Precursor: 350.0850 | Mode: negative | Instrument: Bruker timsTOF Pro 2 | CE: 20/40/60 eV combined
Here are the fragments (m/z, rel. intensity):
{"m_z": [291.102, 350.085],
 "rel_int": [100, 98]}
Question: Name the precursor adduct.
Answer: [M-H]-
Question: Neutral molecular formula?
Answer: C15H18ClN5OS
Question: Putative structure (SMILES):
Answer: O=C(CN1CCCN(c2ccccc2Cl)CC1)Nc1nncs1
